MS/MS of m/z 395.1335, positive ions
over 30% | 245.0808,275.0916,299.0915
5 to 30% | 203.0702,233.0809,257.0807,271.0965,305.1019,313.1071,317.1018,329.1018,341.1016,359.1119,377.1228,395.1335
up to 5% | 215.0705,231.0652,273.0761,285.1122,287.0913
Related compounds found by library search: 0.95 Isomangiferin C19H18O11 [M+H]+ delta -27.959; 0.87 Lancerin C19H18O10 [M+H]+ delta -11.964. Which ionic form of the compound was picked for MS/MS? [M+H]+. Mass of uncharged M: 394.1264. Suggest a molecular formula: C19H22O9. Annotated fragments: 299.0915 C17H15O5+, 275.0916 C15H15O5+, 245.0808 C14H13O4+. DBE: 9. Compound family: Organooxygen compounds / Carbohydrates and carbohydrate conjugates. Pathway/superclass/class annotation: Polyketides > Chromanes. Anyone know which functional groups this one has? ketone, phenol, alcohol, benzene ring. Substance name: Aloeresin B. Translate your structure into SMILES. CC(=O)Cc1cc(=O)c2c(C)cc(O)c(C3OC(CO)C(O)C(O)C3O)c2o1. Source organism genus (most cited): Aloe. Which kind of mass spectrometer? Orbitrap ID-X. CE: 30% (normalized).
